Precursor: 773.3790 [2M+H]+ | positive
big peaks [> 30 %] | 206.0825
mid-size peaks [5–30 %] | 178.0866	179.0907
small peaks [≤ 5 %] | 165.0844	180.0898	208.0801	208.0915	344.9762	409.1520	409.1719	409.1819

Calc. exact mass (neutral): 386.1842. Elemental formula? C21H26N2O5. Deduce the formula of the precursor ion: C42H53N4O10+. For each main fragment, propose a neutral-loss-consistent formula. 206.0825 C11H12NO3+; 178.0866 C10H12NO2+. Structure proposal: CCOc1ccc(CNC(=O)C2CCCCN2C(=O)c2ccco2)cc1OC. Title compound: N-[(4-ethoxy-3-methoxyphenyl)methyl]-1-(furan-2-carbonyl)piperidine-2-carboxamide. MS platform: Bruker timsTOF Pro 2. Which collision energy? 40 eV. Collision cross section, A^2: 262.5.
